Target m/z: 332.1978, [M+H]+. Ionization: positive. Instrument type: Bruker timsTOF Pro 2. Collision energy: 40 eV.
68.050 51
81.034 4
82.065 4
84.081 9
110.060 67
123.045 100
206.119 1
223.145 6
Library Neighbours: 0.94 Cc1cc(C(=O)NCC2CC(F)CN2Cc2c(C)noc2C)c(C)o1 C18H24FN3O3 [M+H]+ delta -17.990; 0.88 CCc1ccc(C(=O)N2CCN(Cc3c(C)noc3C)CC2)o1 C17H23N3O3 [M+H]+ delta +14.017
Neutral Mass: 331.1896
Candidate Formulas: C10H27ClFN7O2 (+1.9 ppm), C16H30NO4P (-2.2 ppm), C18H25N3O3 (+2.8 ppm), C18H25F4N (-5.4 ppm), C13H25F4N3O2 (+6.7 ppm); 23 CHNOPSFCl formulas within 10 ppm
Formula: C18H25N3O3
Smiles: C1CN(Cc2c(C)noc2C)CCC1NC(=O)c1cc(C)oc1C
